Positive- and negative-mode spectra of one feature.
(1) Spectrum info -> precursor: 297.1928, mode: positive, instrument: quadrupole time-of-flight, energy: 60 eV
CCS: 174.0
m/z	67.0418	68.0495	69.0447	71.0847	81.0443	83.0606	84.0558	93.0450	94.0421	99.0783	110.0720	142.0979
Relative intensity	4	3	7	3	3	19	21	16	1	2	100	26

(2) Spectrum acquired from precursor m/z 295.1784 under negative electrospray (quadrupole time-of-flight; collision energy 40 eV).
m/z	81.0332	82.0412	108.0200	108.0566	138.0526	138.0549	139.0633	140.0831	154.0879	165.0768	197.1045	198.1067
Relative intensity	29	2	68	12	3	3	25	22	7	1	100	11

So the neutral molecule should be 296.1855 from 297.1928 as [M+H]+; 296.1857 from 295.1784 as [M-H]-.
formula: C14H24N4O3
fragments: from the [M+H]+ precursor, 142.0979 C6H12N3O+, 110.0720 C5H8N3+, 93.0450 C5H5N2+, 84.0558 C3H6N3+, 83.0606 C4H7N2+
smiles: COCCn1ccc(NC(=O)CNC(=O)CC(C)(C)C)n1
